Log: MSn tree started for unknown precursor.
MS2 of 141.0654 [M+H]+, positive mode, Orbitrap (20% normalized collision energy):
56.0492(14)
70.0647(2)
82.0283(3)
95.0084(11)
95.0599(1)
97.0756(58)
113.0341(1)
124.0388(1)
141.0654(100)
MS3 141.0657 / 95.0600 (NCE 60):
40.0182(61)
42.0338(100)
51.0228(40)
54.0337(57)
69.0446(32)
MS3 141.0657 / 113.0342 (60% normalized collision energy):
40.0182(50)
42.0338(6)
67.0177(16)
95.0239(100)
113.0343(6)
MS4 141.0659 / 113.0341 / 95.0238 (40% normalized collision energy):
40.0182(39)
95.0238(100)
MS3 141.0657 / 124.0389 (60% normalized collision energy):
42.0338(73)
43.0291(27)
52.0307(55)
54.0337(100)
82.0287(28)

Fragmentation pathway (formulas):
C6H9N2O2+, minus CH2O2 gives C5H7N2+
C6H9N2O2+, minus C2H4 gives C4H5N2O2+, minus H2O gives C4H3N2O+
C6H9N2O2+, minus H3N gives C6H6NO2+
Formula: C6H8N2O2
Smiles: Cc1nn(C)cc1C(=O)O
Name: 1,3-Dimethyl-1H-pyrazole-4-carboxylic acid
